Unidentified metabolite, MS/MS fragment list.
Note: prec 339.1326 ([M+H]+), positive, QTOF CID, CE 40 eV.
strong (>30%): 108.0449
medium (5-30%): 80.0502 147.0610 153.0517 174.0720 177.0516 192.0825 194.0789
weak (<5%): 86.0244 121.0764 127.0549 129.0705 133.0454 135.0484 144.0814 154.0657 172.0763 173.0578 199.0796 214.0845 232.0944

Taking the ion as [M+H]+, the neutral mass is 339.1326 - 1.0073 = 338.1253 Da.
69 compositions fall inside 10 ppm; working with C17H17F3N2O2 (+3.3 ppm; RDBE 9).
MS2 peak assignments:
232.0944 C11H13F3NO+, loss of C6H5NO
214.0845 C11H11F3N+, loss of C6H7NO2
192.0825 C11H11FNO+, loss of C6H7F2NO
177.0516 C11H7F2+, loss of C6H11FN2O2
108.0449 C6H6NO+, loss of C11H12F3NO
The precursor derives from 1-(3-methyl-1H-pyrrole-2-carbonyl)-5-[2-(trifluoromethyl)phenyl]pyrrolidin-3-ol (C17H17F3N2O2), SMILES Cc1cc[nH]c1C(=O)N1CC(O)CC1c1ccccc1C(F)(F)F.
